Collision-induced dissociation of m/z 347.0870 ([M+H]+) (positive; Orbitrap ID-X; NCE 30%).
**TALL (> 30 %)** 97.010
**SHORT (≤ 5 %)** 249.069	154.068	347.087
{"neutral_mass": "346.0810", "precursor_ion": "C17H19N2O2S2+", "fragments": "97.010 C5H5S+", "formula": "C17H18N2O2S2", "rdbe": "10", "groups": "sulfonamide; benzene ring; pyridine; thiophene", "smiles": "CCCN(Cc1ccsc1)S(=O)(=O)c1cccc2cccnc12"}
